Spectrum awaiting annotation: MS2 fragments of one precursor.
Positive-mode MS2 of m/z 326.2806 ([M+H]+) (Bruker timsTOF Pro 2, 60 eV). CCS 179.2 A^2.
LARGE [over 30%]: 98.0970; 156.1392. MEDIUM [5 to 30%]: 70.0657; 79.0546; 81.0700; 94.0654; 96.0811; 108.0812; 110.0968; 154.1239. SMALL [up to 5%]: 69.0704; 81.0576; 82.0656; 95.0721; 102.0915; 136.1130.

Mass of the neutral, [M+H]+ basis: 326.2806 - 1.0073 = 325.2733 Da
Within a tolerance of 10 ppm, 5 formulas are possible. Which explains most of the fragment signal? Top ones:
C18H35N3O2 +1.2 ppm, 100%
C11H32FN9O +6.0 ppm, 4%
C14H31N9 +9.5 ppm, 92%
C13H33F2N7 -9.9 ppm, 4%
C14H31N9 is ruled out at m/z 154.1239, a fragment that C18H35N3O2 explains as C9H16NO+.
C18H35N3O2 was retained as the molecular formula: +1.2 ppm, RDBE 3, best fragment agreement.
What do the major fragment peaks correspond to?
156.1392 C9H18NO+, loss of C9H18N2O
154.1239 C9H16NO+, loss of C9H20N2O
110.0968 C7H12N+, loss of C11H24N2O2
108.0812 C7H10N+, loss of C11H26N2O2
98.0970 C6H12N+, loss of C12H24N2O2
96.0811 C6H10N+, loss of C12H26N2O2
94.0654 C6H8N+, loss of C12H28N2O2
81.0700 C6H9+, loss of C12H27N3O2
79.0546 C6H7+, loss of C12H29N3O2
Matched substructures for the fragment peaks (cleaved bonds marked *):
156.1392 *CC1CCN(CC(C)O)CC1
154.1239 *CC(=O)N1CCCCC1CC
110.0968 *N1CCCCC1CC
108.0812 *CC1CCN(C*)CC1
So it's CCC1CCCCN1C(=O)CNCC1CCN(CC(C)O)CC1, which fits C18H35N3O2.
